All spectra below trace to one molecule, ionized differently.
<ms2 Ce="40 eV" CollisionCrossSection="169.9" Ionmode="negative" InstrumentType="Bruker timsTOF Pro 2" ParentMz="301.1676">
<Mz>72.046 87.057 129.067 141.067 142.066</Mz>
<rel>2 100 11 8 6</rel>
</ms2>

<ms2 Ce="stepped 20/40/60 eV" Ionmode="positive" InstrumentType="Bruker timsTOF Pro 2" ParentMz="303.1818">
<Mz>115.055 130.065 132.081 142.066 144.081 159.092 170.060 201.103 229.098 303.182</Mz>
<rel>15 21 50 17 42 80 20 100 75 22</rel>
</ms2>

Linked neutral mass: 302.1749 from 301.1676 as [M-H]-, 302.1745 from 303.1818 as [M+H]+
What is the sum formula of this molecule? C16H22N4O2. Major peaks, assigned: from the [M-H]- precursor, 142.066 C10H8N-, 141.067 C6H9N2O2-, 129.067 C5H9N2O2-, 87.057 C3H7N2O-. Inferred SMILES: CNCCC(=O)NC(Cc1c[nH]c2ccccc12)C(=O)NC.
